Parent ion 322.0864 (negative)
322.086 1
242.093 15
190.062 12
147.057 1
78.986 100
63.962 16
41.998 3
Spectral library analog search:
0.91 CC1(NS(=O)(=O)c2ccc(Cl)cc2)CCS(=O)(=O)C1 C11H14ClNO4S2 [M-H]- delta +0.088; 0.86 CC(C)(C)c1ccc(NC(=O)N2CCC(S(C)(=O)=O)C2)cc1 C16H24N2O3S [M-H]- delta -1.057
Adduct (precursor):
[M-H]-
Monoisotopic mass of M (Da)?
323.0940
Molecular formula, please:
C14H17N3O4S
Can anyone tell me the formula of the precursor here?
C14H16N3O4S-
Canonical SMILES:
Cc1ccc(-c2cc(C(=O)N3CCC(S(C)(=O)=O)C3)n[nH]2)o1
Instrument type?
Orbitrap ID-X
Energy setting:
30% (normalized)
